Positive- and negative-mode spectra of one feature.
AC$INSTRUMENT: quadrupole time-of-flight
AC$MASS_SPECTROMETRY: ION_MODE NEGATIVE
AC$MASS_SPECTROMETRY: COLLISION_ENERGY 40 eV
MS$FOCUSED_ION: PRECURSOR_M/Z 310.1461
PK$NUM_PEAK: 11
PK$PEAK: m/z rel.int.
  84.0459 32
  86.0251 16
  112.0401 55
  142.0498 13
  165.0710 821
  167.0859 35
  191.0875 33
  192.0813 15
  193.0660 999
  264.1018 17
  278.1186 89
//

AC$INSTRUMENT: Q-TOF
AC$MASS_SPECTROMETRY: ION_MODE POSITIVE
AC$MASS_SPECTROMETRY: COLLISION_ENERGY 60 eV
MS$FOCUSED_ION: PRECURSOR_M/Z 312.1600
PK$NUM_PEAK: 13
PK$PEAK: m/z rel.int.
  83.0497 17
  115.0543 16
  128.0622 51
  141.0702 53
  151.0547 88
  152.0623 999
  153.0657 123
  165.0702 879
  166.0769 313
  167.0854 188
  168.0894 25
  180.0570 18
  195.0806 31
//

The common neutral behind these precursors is 311.1534 from 310.1461 as [M-H]-, 311.1527 from 312.1600 as [M+H]+.
1. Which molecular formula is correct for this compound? C19H21NO3
2. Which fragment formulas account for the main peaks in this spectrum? from the [M-H]- precursor, 278.1186 C18H16NO2-, 193.0660 C14H9O-, 167.0859 C13H11-, 165.0710 C13H9-, 112.0401 C5H6NO2-
3. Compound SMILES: Cc1ccccc1-c1ccccc1C(=O)NC1CCOCC1O
